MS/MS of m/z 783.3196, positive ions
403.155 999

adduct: [2M+Na]+
formula: C21H21FN4O2
precursor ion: C42H42F2N8NaO4+
instrument: Bruker timsTOF Pro 2
collision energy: 20 eV
ccs: 285.0
